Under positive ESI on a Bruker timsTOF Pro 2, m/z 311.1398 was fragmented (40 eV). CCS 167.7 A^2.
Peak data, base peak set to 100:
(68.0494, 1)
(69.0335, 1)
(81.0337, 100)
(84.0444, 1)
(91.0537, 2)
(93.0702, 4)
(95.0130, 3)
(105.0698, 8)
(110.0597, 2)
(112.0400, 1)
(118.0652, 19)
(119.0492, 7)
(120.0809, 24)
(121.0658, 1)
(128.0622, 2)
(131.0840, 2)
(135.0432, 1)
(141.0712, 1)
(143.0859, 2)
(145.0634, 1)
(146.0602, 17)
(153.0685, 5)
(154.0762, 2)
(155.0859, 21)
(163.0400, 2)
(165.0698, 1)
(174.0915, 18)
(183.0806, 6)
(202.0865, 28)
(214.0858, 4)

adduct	[M+H-CH3OH]+
candidate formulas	C19H22N2O4 (+2.3 ppm), C16H29ClF2OS (-2.4 ppm), C13H31N2O2PS2 (+6.7 ppm), C24H22O2 (-9.5 ppm); 56 CHNOPSFCl formulas within 10 ppm
formula	C19H22N2O4
fragments	202.0865 C12H12NO2+, 120.0809 C8H10N+, 81.0337 C5H5O+
groups	amide; lactam; methoxy; benzene ring; furan
smiles	COCc1ccccc1CNC(=O)C1CC(=O)N(Cc2ccco2)C1
